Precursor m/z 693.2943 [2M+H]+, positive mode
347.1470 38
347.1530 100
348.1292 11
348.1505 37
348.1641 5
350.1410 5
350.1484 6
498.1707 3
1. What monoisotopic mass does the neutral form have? 346.1430
2. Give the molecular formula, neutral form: C20H18N4O2
3. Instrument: Bruker timsTOF Pro 2
4. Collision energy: 20 eV
